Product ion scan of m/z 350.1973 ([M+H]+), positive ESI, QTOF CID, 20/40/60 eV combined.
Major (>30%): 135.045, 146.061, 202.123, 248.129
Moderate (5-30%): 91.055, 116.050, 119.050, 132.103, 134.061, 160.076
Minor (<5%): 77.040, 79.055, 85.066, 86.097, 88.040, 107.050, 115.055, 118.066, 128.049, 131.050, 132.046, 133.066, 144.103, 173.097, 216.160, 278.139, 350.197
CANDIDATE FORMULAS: C12H27N7O3S (+1.2 ppm), C12H25ClFN9 (-1.5 ppm), C19H27NO5 (+3.2 ppm), C10H26F3N7OS (+8.2 ppm); 27 CHNOPSFCl formulas within 10 ppm
FORMULA: C19H27NO5
SMILES: CC(C)CC(NC(=O)c1ccccc1COC1CCOCC1)C(=O)O
